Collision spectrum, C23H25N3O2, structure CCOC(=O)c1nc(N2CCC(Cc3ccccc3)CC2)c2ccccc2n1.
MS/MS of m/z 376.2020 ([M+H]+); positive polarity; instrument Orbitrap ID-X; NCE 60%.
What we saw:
82.0649:10 91.0541:15 117.0698:6 129.0697:8 131.0602:11 131.0857:5 146.0713:7 153.0698:6 155.0854:100 158.0713:17 159.0788:5 167.0855:14 184.1122:12 212.1187:10 219.0920:33 222.1030:5 234.1028:6 248.1183:80 302.1656:20 304.1813:45
